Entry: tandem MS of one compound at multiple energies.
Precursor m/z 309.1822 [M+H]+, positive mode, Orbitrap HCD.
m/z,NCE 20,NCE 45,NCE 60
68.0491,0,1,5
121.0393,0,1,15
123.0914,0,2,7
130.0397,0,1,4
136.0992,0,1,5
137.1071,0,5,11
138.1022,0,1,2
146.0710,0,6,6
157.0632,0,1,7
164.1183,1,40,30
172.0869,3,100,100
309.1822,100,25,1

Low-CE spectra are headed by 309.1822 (C17H21N6+); high-CE spectra are headed by 172.0869 (C10H10N3+).
{"fragments": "172.0869 C10H10N3+, 164.1183 C9H14N3+", "formula": "C17H20N6", "smiles": "CCc1cc(N2CCN(c3cc(C#N)ccn3)CC2)nc(C)n1", "name": "2-[4-(6-ethyl-2-methylpyrimidin-4-yl)piperazin-1-yl]pyridine-4-carbonitrile"}
